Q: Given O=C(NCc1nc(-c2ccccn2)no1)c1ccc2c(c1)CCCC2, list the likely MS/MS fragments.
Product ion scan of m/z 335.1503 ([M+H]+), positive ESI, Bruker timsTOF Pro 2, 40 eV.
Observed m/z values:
[91.0545, 13] C7H7+
[116.0626, 4] C9H8+
[129.0705, 4] C10H9+
[131.0862, 21] C10H11+
[159.0814, 100] C11H11O+
Ion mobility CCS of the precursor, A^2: 191.7
